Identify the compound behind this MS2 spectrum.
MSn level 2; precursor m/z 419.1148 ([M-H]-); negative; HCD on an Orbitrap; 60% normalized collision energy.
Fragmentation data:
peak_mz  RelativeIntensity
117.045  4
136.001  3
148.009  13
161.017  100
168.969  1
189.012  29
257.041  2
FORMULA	C20H19F3N4OS
SMILES	O=C(CSc1nc2ccccc2[nH]1)N1CCN(c2cccc(C(F)(F)F)c2)CC1
